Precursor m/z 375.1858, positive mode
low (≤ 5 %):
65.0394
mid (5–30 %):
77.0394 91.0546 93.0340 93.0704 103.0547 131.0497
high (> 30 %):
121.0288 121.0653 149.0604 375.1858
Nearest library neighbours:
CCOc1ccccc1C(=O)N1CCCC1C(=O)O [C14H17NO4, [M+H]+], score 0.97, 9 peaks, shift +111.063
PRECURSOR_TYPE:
[M+H]+
Identify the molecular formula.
C19H26N4O2S
Annotated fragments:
149.0604 C9H9O2+, 121.0653 C8H9O+, 121.0288 C7H5O2+
Which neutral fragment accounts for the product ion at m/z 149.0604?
C10H18N4S
Note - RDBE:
9
Top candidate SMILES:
c1(OCC)ccccc1C(=O)N1CCN(c2nnc(C(C)(C)C)s2)CC1
Instrument:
Bruker timsTOF Pro 2
Which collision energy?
20/40/60 eV combined
CCS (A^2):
193.1
